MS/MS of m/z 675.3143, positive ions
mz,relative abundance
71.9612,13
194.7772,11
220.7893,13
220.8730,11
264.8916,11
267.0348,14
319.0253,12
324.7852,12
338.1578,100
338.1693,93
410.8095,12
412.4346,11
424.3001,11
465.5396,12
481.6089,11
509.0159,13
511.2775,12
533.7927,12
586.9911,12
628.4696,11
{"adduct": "[2M+H]+", "formula": "C18H19N5O2", "instrument": "Bruker timsTOF Pro 2", "collision_energy": "20 eV", "ccs": "232.3"}
